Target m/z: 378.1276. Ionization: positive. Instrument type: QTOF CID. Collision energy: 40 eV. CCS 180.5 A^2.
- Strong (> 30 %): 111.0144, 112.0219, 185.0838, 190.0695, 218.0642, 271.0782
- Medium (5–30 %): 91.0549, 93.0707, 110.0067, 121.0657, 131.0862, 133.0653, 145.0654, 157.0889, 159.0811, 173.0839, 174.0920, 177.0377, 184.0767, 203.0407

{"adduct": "[M+H]+", "formula": "C21H19N3O2S", "smiles": "Cc1ccc(OCc2nc(Cn3cnc4c(C)cccc4c3=O)cs2)cc1"}
